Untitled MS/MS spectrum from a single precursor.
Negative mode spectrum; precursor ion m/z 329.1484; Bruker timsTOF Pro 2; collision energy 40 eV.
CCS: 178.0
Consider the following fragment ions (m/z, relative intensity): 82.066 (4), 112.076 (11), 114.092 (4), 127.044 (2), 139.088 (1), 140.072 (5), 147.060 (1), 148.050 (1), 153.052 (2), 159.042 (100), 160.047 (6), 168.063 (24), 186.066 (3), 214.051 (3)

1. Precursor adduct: [M-H]-
2. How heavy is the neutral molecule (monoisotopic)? 330.1555
3. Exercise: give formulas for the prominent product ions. 168.063 C9H8F2N-; 159.042 C8H6F3-; 112.076 C6H10NO-
4. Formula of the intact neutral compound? C16H21F3N2O2
5. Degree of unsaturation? 6
6. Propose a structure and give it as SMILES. Cc1cc(C(F)(F)F)ccc1CNC(=O)NC1CCC(CO)C1
